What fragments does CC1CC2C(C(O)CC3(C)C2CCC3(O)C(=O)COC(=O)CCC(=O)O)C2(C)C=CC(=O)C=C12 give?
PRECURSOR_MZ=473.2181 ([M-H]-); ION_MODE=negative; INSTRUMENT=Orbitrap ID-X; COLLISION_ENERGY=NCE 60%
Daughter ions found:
          m/z    intensidad
      125.060            35
      135.081            17
      137.061             4
      159.044            17
      160.052             6
      186.068            17
      187.113             6
      201.091            15
      281.153             7
      291.137             4
      294.125           100
      309.148            89
      325.179             7
      343.191             5
